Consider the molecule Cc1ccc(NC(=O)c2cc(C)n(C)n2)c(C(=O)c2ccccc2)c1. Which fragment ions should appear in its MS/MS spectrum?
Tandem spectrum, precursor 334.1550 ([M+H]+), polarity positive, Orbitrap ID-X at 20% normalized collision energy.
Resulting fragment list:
141.0658 100
123.0552 35 C6H7N2O+
334.1549 25 C20H20N3O2+
212.1185 25 C13H14N3+
316.1446 22 C20H18N3O+
105.0334 7 C7H5O+
